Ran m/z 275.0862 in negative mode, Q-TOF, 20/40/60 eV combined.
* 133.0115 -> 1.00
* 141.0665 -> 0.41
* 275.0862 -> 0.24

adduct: [M-H]-
formula: C14H16N2O2S
fragments: 141.0665 C6H9N2O2-, 133.0115 C8H5S-
rdbe: 8
smiles: CC(C)(CNC(=O)c1cc2ccccc2s1)C(N)=O
